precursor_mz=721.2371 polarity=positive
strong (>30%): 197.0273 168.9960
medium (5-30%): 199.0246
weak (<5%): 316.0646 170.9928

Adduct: [2M+H]+
Formula: C18H20N2O4S
Fragments: 316.0646 C16H14NO4S+, 197.0273 C9H9O3S+, 168.9960 C7H5O3S+
Smiles: CCNC(=O)c1cccc(NC(=O)c2ccccc2S(=O)(=O)CC)c1
Instrument: Bruker timsTOF Pro 2
Collision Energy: 60 eV
Ccs: 247.1
